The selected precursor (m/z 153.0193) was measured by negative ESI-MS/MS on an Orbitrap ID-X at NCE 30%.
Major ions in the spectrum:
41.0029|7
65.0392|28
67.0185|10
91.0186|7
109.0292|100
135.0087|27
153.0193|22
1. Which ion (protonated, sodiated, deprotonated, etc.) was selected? [M-H]-
2. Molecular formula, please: C7H6O4
3. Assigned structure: O=C(O)c1c(O)cccc1O
4. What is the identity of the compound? 2,6-DIHYDROXYBENZOIC ACID
5. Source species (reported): Olea europaea
